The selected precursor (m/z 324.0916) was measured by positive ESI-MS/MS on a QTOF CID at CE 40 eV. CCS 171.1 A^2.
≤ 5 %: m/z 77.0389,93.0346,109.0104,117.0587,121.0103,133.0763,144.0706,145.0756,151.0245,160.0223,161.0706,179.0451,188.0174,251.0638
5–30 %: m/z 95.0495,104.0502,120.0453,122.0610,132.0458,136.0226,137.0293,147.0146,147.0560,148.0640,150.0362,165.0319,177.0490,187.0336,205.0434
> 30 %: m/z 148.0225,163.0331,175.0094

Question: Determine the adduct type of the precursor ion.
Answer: [M+H]+
Question: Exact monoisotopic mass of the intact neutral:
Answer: 323.0841
Question: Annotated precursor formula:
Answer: C16H14N5OS+
Question: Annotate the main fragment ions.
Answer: 205.0434 C10H9N2OS+, 187.0336 C10H7N2S+, 177.0490 C9H9N2S+, 163.0331 C8H7N2S+, 150.0362 C8H8NS+, 148.0225 C8H6NS+, 147.0146 C8H5NS+, 136.0226 C7H6NS+
Question: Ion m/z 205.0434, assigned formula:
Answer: C10H9N2OS+
Question: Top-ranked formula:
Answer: C16H13N5OS
Question: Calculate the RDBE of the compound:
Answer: 13
Question: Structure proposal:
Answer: O=C(Cn1nnc2ccccc21)NCc1nc2ccccc2s1
